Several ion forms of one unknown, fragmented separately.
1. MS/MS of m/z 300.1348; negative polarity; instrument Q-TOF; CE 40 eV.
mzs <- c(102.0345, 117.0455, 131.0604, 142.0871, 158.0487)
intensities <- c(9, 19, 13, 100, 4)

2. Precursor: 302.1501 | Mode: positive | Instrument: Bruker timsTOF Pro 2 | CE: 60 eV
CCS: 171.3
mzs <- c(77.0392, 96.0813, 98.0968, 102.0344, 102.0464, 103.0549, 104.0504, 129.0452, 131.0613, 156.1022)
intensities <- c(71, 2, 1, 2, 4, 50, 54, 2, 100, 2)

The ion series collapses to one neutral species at 301.1421 from 300.1348 as [M-H]-; 301.1428 from 302.1501 as [M+H]+.
Q: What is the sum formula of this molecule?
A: C16H19N3O3
Q: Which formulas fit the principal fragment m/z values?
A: from the [M-H]- precursor, 158.0487 C9H6N2O-, 142.0871 C7H12NO2-, 131.0604 C8H7N2-, 117.0455 C7H5N2-, 102.0345 C7H4N-
Q: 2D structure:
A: c12ccccc1n(CC(=O)N1CCC(C(=O)O)C(C)C1)nc2
